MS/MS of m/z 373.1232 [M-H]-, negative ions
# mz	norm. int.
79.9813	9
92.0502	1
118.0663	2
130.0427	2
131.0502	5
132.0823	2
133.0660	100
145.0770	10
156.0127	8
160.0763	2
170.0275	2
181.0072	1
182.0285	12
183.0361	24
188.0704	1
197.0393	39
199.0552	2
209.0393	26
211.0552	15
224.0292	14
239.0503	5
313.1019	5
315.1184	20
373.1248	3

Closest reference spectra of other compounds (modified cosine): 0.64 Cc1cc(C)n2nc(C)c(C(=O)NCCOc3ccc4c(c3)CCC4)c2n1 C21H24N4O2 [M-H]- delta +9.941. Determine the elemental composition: C19H22N2O4S. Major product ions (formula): 315.1184 C17H19N2O2S-, 209.0393 C9H9N2O2S-, 197.0393 C8H9N2O2S-, 183.0361 C8H9NO2S-, 182.0285 C8H8NO2S-, 156.0127 C6H6NO2S-, 133.0660 C9H9O-, 79.9813 H2NO2S-. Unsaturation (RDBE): 10. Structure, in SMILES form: CC(NC(=O)COc1ccc2c(c1)CCC2)c1cccc(S(N)(=O)=O)c1. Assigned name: 2-(2,3-dihydro-1H-inden-5-yloxy)-N-[1-(3-sulfamoylphenyl)ethyl]acetamide. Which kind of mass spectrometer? Bruker timsTOF Pro 2. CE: 40 eV. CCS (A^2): 185.2.
